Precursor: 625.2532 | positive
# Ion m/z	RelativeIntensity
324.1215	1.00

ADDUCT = [2M+Na]+
FORMULA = C17H19NO4
INSTRUMENT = Bruker timsTOF Pro 2
COLLISION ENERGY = 20 eV
CCS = 233.5
